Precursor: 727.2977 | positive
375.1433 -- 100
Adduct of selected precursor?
[2M+Na]+
Anyone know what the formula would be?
C19H20N4O3
Precursor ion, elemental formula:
C38H40N8NaO6+
Ring/double-bond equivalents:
12
Instrument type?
Bruker timsTOF Pro 2
CE:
20/40/60 eV combined
Collision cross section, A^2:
264.1
